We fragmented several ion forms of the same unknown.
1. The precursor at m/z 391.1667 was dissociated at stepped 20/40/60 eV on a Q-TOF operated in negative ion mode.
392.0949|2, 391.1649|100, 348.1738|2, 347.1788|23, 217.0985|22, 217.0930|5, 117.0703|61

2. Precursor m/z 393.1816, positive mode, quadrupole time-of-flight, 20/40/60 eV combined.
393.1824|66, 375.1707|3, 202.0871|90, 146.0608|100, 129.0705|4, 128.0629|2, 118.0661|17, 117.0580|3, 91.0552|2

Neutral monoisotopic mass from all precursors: 392.1740 from 391.1667 as [M-H]-, 392.1743 from 393.1816 as [M+H]+.
Anyone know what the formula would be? C23H24N2O4
Top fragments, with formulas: from the [M-H]- precursor, 347.1788 C22H23N2O2-, 217.0985 C12H13N2O2-, 217.0930 C16H11N-, 117.0703 C9H9-
Output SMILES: CCC(=O)N1CCc2cc(C(=O)N3CC(C(=O)O)C(c4ccccc4)C3)ccc21
